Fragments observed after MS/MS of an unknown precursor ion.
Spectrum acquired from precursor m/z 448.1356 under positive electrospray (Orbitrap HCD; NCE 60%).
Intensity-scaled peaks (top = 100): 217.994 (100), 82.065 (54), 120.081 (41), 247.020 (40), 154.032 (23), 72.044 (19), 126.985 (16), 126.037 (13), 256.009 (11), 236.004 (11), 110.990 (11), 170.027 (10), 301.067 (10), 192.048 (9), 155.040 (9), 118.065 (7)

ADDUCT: [M+H]+
NEUTRAL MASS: 447.1286
FORMULA: C21H25N3O4S2
GROUPS: amide; sulfonamide; benzene ring; piperidine; thiophene
SMILES: CN(C)C(=O)c1csc(S(=O)(=O)N2CCC(C(=O)N3CCc4ccccc43)CC2)c1
NAME: 5-{[4-(2,3-DIHYDRO-1H-INDOLE-1-CARBONYL)PIPERIDIN-1-YL]SULFONYL}-N,N-DIMETHYLTHIOPHENE-3-CARBOXAMIDE
